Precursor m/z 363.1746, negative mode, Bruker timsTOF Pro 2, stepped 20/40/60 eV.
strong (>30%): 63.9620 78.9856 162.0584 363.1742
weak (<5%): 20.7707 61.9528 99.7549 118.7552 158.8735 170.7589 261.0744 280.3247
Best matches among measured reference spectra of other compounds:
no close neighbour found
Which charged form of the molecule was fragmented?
[M-H]-
Candidate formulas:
C19H28N2O3S (-0.5 ppm), C20H21FN6 (+1.9 ppm), C17H25FN6S (-7.3 ppm), C14H25F5N2O3 (+9.2 ppm); 59 CHNOPSFCl formulas within 10 ppm
Formula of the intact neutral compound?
C19H28N2O3S
Key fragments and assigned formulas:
162.0584 C6H12NO2S-; 78.9856 CH3O2S-; 63.9620 O2S-
Going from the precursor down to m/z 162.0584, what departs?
C13H15NO
Assigned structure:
CS(=O)(=O)CC1CCN(C(=O)NC2CCC(Cc3ccccc3)C2)C1
